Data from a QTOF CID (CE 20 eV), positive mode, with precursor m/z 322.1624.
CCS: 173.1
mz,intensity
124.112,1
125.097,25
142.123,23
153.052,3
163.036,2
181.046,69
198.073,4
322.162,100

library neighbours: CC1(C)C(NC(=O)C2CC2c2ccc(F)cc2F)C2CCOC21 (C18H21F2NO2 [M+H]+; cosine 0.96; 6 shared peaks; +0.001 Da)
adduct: [M+H]+
candidate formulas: C13H19N7O3 (+0.6 ppm), C11H21F2N7S (+1.3 ppm), C10H23ClF3N5O (+2.5 ppm), C18H21F2NO2 (+3.4 ppm), C15H28ClNO2S (+6.8 ppm); 28 CHNOPSFCl formulas within 10 ppm
formula: C18H21F2NO2
precursor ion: C18H22F2NO2+
fragments: 181.046 C10H7F2O+, 142.123 C8H16NO+, 125.097 C8H13O+
smiles: CC1(C)C(NC(=O)C2CC2c2cccc(F)c2F)C2CCOC21
name: 2-(2,3-difluorophenyl)-N-{7,7-dimethyl-2-oxabicyclo[3.2.0]heptan-6-yl}cyclopropane-1-carboxamide
